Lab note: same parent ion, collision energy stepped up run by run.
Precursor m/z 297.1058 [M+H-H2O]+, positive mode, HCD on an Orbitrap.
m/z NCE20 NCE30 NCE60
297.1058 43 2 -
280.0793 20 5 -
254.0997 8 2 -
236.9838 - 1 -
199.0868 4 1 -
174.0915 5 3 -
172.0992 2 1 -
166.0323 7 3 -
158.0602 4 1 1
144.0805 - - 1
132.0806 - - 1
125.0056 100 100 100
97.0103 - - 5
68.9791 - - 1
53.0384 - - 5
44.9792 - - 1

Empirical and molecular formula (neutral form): C17H18N2O2S
Assigned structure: Cc1csc(C(=O)NCC(O)c2cn(C)c3ccccc23)c1
